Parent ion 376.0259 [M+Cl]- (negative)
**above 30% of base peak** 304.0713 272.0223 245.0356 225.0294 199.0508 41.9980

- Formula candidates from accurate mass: C17H12ClN3O3 (-0.6 ppm), C10H11F4N5O2S (-1.3 ppm), C13H16ClF3NO2P (+1.7 ppm), C12H13Cl2N7O (+1.9 ppm); 44 CHNOPSFCl formulas within 5 ppm
- Which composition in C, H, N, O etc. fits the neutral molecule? C17H12ClN3O3
- Which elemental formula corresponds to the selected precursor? C17H12Cl2N3O3-
- List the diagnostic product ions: 41.9980 = cyanate
- Translate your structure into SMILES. O=C(Nc1ccc(NC(=O)c2ccco2)c(Cl)c1)c1cccnc1
- MS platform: Orbitrap ID-X
- Which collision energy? NCE 60%
